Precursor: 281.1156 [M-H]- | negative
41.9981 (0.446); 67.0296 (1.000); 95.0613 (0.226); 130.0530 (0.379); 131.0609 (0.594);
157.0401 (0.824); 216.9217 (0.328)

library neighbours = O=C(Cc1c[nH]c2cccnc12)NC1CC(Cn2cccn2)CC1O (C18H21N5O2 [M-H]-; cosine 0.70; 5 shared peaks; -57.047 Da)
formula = C14H14N6O
groups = amide, benzene ring, pyrazole
smiles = CCn1cc(C(=O)Nc2ccc(-n3ccnn3)cc2)cn1
instrument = Orbitrap ID-X
collision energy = NCE 60%
